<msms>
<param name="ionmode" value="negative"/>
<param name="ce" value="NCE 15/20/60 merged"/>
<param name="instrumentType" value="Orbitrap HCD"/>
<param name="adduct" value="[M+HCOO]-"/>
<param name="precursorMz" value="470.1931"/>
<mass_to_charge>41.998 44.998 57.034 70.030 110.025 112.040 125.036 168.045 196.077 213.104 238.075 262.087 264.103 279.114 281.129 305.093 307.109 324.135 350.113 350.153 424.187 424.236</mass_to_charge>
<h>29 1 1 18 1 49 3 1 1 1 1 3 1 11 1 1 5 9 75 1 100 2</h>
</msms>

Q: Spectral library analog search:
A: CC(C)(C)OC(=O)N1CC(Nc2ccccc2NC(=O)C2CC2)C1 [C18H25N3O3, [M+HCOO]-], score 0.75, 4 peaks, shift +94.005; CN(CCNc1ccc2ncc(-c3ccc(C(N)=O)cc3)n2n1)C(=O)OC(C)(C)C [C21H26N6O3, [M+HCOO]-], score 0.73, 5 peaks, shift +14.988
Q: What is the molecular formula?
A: C23H27N3O5
Q: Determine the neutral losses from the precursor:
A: CH2O2 (formic acid from the adduct) to 424.187
Q: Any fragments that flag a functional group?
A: 41.998 = cyanate
Q: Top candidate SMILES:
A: C1(N2Cc3c(C#CCCCNC(=O)OC(C)(C)C)cccc3C2=O)CCC(=O)NC1=O
